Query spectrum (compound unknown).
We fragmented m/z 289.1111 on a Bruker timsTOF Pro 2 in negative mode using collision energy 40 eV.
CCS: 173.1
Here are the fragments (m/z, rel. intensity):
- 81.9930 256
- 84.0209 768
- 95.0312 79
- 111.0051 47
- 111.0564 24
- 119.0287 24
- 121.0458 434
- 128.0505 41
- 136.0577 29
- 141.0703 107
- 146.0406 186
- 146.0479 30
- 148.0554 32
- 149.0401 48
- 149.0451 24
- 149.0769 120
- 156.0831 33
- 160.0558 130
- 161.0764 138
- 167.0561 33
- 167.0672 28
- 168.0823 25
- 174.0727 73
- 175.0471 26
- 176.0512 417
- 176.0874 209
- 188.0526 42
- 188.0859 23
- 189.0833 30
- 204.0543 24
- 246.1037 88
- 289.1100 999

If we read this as [M-H]-, the neutral should be 289.1111 + 1.0073 = 290.1184 Da.
10 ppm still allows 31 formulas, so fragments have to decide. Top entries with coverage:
C14H15FN4O2 +1.6 ppm, 97%
C11H16F2N4O3 -2.3 ppm, 73%
C9H18N6O3S +7.8 ppm, 77%
C11H19FN4O2S -10.0 ppm, 73%
Anyone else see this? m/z 95.0312 fits C6H4F- from C14H15FN4O2 but nothing from C9H18N6O3S.
Most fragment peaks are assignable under C14H15FN4O2, so it is kept (+1.6 ppm, RDBE 9).
Subformula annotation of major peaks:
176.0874 C11H11FN-, loss of C3H3N3O2
176.0512 C10H7FNO-, loss of C4H7N3O
161.0764 C11H10F-, loss of C3H4N4O2
160.0558 C10H7FN-, loss of C4H7N3O2
149.0769 C10H10F-, loss of C4H4N4O2
146.0406 C9H5FN-, loss of C5H9N3O2
141.0703 C11H9-, loss of C3H5FN4O2
121.0458 C8H6F-, loss of C6H8N4O2
84.0209 C2H2N3O-, loss of C12H12FNO
Fragments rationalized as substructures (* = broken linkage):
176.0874 *N1CC(c2ccc(F)cc2)CC1C
161.0764 *CC(CC(*)C)c1ccc(F)cc1
160.0558 *C1CC(c2ccc(F)cc2)CN1*
149.0769 *C(C)CC(*)c1ccc(F)cc1
Formula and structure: C14H15FN4O2; CC1CC(c2ccc(F)cc2)CN1C(=O)c1nc(=O)[nH][nH]1
